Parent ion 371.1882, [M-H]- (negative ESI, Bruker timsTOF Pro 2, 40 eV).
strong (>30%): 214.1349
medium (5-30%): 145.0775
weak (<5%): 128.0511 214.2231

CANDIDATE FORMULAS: C23H24N4O (+1.2 ppm), C17H29ClN4O3 (+7.1 ppm), C15H25FN6O4 (+9.0 ppm), C12H30Cl2N8O (+9.4 ppm); 61 CHNOPSFCl formulas within 10 ppm
FORMULA: C23H24N4O
PRECURSOR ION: C23H23N4O-
FRAGMENTS: 214.1349 C13H16N3-; 145.0775 C9H9N2-
GROUPS: amide, benzene ring, indole, piperidine, imidazole
SMILES: Cc1ccc2[nH]c(C3CCCN(C(=O)Cc4c[nH]c5ccccc45)C3)nc2c1
NAME: 2-(1H-indol-3-yl)-1-[3-(5-methyl-1H-1,3-benzodiazol-2-yl)piperidin-1-yl]ethan-1-one
